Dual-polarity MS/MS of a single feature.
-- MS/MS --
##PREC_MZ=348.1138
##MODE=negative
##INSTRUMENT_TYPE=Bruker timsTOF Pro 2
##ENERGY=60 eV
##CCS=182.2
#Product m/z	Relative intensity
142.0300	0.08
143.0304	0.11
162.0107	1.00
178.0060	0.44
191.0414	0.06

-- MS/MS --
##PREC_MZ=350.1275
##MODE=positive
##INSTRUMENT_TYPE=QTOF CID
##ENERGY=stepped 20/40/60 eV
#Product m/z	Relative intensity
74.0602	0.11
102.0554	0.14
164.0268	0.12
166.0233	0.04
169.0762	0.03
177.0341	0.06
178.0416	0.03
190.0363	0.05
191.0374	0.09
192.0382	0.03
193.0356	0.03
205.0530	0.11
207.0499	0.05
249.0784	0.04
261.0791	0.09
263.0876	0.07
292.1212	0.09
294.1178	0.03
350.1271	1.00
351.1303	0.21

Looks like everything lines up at 349.1211 from 348.1138 as [M-H]-, 349.1202 from 350.1275 as [M+H]+ neutral.
Formula: C17H20ClN3O3
Fragments: from the [M+H]+ precursor, 292.1212 C15H19ClN3O+, 205.0530 C11H10ClN2+, 164.0268 C9H7ClN+, 102.0554 C4H8NO2+, 74.0602 C3H8NO+
Smiles: CN(CC(=O)O)CC1CN(c2ccnc3c(Cl)cccc23)CCO1
